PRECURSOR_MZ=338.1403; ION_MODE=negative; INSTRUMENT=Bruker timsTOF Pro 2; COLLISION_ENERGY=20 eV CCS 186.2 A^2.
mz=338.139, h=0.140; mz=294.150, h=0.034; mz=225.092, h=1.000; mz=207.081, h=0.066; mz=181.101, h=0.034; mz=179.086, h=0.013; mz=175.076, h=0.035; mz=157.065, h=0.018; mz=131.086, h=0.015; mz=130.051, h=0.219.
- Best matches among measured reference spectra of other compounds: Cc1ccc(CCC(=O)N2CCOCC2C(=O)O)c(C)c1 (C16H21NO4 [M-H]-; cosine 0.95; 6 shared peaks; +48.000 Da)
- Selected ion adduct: [M-H]-
- Formula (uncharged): C20H21NO4
- Output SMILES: O=C(O)C1COCCN1C(=O)CC(c1ccccc1)c1ccccc1
